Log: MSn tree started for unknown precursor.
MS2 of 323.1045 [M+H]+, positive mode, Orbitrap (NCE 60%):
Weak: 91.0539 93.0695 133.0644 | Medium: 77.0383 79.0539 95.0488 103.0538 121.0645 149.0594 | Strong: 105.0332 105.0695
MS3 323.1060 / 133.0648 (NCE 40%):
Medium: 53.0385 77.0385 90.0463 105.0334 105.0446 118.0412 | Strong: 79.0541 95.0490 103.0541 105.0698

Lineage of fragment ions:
C15H19N2O4S+, minus C6H10N2O3S gives C9H9O+
FORMULA: C15H18N2O4S
SMILES: CC(C)c1cc(NS(=O)(=O)c2cccc3c2OCCC3)no1
NAME: N-[5-(propan-2-yl)-1,2-oxazol-3-yl]-3,4-dihydro-2H-1-benzopyran-8-sulfonamide
